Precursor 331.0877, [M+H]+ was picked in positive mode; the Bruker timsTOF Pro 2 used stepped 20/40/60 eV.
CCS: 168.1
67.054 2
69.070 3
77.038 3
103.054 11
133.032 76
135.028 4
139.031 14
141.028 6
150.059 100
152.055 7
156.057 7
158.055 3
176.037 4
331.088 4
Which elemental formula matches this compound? C14H19ClN2O3S
Which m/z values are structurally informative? 77.038 = phenyl
Present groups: sulfone, urea, benzene ring, aryl chloride
Assigned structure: O=C(NCCc1cccc(Cl)c1)NCC1CCS(=O)(=O)C1
